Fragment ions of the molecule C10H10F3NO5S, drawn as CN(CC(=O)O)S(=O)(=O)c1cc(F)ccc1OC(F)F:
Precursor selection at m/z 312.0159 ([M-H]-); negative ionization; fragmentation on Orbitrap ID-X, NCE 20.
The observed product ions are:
#m/e,abundance [%],label
224.9831,100,
111.0247,51,C6H4FO-
161.0213,34,
86.0242,28,C3H4NO2-
312.0154,21,C10H9F3NO5S-
154.0667,14,
174.9864,9,
64.9697,6,HO2S-
158.9915,5,
254.0098,5,C8H7F3NO3S-
262.0184,3,C9H9FNO5S-
141.0152,2,
